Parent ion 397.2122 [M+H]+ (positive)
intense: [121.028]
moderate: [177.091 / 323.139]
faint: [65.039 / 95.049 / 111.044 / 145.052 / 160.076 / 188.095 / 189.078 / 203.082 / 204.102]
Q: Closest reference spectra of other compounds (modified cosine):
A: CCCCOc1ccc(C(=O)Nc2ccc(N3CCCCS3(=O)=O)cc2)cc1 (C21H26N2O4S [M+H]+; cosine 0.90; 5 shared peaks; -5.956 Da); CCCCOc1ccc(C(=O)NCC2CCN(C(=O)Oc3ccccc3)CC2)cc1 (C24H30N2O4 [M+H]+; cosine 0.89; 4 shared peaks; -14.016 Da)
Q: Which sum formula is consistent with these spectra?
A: C23H28N2O4
Q: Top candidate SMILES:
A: CCCCOc1ccc(C(=O)Nc2ccc(OC)c(N3CCCCC3=O)c2)cc1
Q: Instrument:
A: Orbitrap ID-X
Q: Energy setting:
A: NCE 60
